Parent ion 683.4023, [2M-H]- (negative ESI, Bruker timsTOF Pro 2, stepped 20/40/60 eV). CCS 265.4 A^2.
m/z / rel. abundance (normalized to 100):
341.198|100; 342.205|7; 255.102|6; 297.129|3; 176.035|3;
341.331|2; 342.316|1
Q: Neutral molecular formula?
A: C19H26N4O2
Q: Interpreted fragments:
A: 341.198 C19H25N4O2-
